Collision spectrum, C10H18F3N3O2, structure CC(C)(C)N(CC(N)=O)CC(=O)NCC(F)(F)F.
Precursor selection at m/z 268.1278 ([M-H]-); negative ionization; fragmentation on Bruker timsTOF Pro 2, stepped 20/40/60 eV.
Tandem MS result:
strong (>30%): 169.099 248.123 268.128
medium (5-30%): 78.016 95.025 112.027 120.027 209.091
Collision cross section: 155.6
